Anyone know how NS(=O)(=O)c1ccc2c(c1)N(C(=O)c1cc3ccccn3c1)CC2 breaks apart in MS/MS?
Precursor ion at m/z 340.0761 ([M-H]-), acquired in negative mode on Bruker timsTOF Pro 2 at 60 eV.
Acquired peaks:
61.972 (9%), 77.965 (15%), 78.974 (76%), 79.982 (71%), 115.041 (11%), 115.043 (48%), 116.050 (100%), 131.063 (28%), 159.057 (37%), 195.023 (98%), 260.093 (9%)
Collision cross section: 178.8
